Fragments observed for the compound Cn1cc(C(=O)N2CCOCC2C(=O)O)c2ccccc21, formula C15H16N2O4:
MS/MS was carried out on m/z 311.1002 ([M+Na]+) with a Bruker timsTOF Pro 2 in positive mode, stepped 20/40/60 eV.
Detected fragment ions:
[77.039,7%] [C6H5+], [103.054,5%], [130.066,9%] [C9H8N+], [158.061,100%] [C10H8NO+], [198.052,8%], [311.099,23%] [C15H16N2NaO4+]
